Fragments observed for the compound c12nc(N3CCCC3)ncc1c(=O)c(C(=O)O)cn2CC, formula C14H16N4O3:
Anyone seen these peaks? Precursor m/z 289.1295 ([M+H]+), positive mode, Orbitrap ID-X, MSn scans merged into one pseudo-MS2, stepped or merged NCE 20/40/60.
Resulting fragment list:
64.018   0.04 / 117.008   0.03 / 118.040   0.05 / 145.051   0.04 / 146.035   0.04 [C7H4N3O+] / 162.030   0.05 [C7H4N3O2+] / 173.046   0.20 [C8H5N4O+] / 187.098   0.10 [C10H11N4+] / 201.041   0.16 [C9H5N4O2+] / 213.077   0.04 [C11H9N4O+] / 215.093   0.05 [C11H11N4O+] / 219.051   0.08 [C9H7N4O3+] / 241.072   0.04 [C12H9N4O2+] / 243.088   0.87 [C12H11N4O2+] / 261.098   0.36 [C12H13N4O3+] / 289.130   1.00 [C14H17N4O3+]
